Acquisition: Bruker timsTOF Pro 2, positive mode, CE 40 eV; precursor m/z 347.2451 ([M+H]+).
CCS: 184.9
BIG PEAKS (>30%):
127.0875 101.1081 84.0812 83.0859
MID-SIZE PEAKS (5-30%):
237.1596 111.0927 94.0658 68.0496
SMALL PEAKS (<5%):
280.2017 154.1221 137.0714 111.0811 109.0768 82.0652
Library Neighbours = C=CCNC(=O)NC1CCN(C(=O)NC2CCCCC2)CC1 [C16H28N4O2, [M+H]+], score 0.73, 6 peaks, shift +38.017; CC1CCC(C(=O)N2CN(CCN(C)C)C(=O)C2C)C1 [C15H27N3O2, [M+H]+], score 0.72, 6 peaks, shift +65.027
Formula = C19H30N4O2
Diagnostic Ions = 84.0812 = tetrahydropyridinium (piperidine type)
Smiles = C1(NC(=O)NCCn2cccc2)CCN(C(=O)C2CCCCC2)CC1
